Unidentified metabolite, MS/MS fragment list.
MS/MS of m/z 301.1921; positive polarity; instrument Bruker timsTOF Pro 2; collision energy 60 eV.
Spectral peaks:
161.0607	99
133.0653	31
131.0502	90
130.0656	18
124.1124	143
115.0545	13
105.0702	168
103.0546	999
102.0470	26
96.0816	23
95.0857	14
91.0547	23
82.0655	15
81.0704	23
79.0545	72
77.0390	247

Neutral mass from [M+H]+: 301.1921 - 1.0073 = 300.1848 Da.
Candidates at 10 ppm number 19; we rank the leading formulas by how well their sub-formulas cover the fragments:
C18H24N2O2 +3.5 ppm, 100%
C11H24N8S +1.2 ppm, 92%
C11H21FN8O +8.6 ppm, 89%
Of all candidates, C18H24N2O2 explains the product ions best (+3.5 ppm, RDBE 8).
Fragments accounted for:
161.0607 C10H9O2+, loss of C8H16N2
124.1124 C8H14N+, loss of C10H11NO2
105.0702 C8H9+, loss of C10H16N2O2
103.0546 C8H7+, loss of C10H18N2O2
77.0390 C6H5+, loss of C12H20N2O2; phenyl
Here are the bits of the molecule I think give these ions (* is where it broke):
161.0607 *C(=O)c1cccc2c1CCOC2
124.1124 *C1CCC2(CC1)CC2N
105.0702 *C1CCC2(CC1)CC2*
Annotated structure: N-{1-aminospiro[2.5]octan-6-yl}-3,4-dihydro-1H-2-benzopyran-5-carboxamide (C18H24N2O2), NC1CC12CCC(NC(=O)c1cccc3c1CCOC3)CC2
